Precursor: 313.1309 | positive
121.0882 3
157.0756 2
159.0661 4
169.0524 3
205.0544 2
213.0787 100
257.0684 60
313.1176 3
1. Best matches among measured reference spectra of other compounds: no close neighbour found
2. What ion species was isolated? [M+H]+
3. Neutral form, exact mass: 312.1241
4. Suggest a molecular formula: C15H21ClN2O3
5. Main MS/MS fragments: 257.0684 C11H14ClN2O3+, 213.0787 C10H14ClN2O+
6. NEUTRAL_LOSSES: C4H8 (butene) to 257.0684; C5H8O2 (a Boc group, as isobutene + CO2) to 213.0787
7. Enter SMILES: CC(C)(C)OC(=O)Nc1ccc(Cl)cc1N1CCOCC1
8. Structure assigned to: tert-butyl 4-chloro-2-(4-morpholinyl)phenylcarbamate
9. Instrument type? Orbitrap ID-X
10. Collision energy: 30% (normalized)
